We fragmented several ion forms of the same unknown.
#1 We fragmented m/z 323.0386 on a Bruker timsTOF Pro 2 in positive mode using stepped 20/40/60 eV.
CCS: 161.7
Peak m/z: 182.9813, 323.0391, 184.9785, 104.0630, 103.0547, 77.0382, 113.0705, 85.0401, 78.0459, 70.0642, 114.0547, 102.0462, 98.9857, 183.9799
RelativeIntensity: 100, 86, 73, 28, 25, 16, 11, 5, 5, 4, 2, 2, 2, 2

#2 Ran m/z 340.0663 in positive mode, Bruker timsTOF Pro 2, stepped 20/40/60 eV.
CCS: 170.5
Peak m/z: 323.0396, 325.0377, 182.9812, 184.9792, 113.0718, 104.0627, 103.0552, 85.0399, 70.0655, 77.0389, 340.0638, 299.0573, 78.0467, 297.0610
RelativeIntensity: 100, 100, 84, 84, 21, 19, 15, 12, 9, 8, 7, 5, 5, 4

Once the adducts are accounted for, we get 339.0579 from 323.0386 as [M+H-NH3]+; 339.0590 from 340.0663 as [M+H]+.
FORMULA: C14H18BrN3O2
FRAGMENTS: from the [M+H-NH3]+ precursor, 182.9813 C8H8Br+; 113.0705 C5H9N2O+; 104.0630 C8H8+; 103.0547 C8H7+; 77.0382 C6H5+
SMILES: Cc1ccc(CC(=O)NC2CCN(C(N)=O)C2)cc1Br
